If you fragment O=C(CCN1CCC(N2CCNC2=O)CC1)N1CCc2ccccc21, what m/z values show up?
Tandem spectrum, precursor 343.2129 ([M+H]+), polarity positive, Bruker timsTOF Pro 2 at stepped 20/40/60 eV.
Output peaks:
- 85.0399; 6.3 [C3H5N2O+]
- 96.0810; 21.7 [C6H10N+]
- 98.0966; 5.4 [C6H12N+]
- 125.0711; 3.8 [C6H9N2O+]
- 139.0870; 100.0 [C7H11N2O+]
- 153.1024; 2.0 [C8H13N2O+]
- 182.1294; 63.1 [C9H16N3O+]
- 343.2138; 58.8 [C19H27N4O2+]
Collision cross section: 180.6
